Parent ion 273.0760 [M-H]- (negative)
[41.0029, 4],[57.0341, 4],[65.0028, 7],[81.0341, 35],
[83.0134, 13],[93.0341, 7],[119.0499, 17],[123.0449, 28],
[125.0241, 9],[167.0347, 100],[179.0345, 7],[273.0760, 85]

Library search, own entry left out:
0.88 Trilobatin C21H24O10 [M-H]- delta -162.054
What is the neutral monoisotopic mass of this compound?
274.0841
Formulas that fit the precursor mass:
C7H18N2O7S (-0.7 ppm), C15H14O5 (-3.1 ppm), C6H13F3N6OS (+3.3 ppm); 16 CHNOPSFCl formulas within 5 ppm
Molecular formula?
C15H14O5
Equivalents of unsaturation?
9
Biosynthetic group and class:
Shikimates and Phenylpropanoids / Flavonoids / Chalcones
Putative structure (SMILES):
O=C(CCc1ccc(O)cc1)c1c(O)cc(O)cc1O
Compound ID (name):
phloretin
Which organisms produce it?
Vicia faba, Malus pumila, Malus domestica, among others
Which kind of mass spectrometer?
Orbitrap ID-X
CE:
stepped or merged NCE 20/30/60
